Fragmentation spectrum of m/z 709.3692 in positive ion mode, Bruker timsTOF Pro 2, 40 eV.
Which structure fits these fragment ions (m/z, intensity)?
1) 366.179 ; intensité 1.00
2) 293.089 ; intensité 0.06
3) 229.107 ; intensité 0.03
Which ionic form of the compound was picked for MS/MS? [2M+Na]+
So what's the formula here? C19H25N3O3
Annotated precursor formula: C38H50N6NaO6+
Label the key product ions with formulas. 366.179 C19H25N3NaO3+; 293.089 C15H14N2NaO3+
Sum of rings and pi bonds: 9
Suggested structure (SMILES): Cc1ccc(OCc2nnc(C3CCC3)o2)c(C(=O)NCC(C)C)c1
